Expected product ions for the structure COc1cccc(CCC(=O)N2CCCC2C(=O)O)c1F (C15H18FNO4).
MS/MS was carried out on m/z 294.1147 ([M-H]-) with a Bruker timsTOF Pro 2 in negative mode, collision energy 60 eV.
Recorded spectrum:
75.0235 11 C6H3-
95.0298 3 C6H4F-
101.0397 2 C8H5-
105.0342 2 C7H5O-
105.0363 3
114.0563 100 C5H8NO2-
135.0237 4
135.0278 7
163.0202 23 C9H4FO2-
164.0287 4 C9H5FO2-
Collision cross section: 170.3
